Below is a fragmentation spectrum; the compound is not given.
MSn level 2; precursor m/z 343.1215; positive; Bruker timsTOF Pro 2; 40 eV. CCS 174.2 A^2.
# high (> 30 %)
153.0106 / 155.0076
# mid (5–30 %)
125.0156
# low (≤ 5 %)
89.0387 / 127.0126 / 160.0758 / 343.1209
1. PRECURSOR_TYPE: [M+H]+
2. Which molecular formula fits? C19H19ClN2O2
3. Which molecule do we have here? (1R,9S)-11-(2-chloro-4-methylbenzoyl)-7,11-diazatricyclo[7.3.1.0,2,7]trideca-2,4-dien-6-one
4. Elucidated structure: Cc1ccc(C(=O)N2CC3CC(C2)c2cccc(=O)n2C3)c(Cl)c1
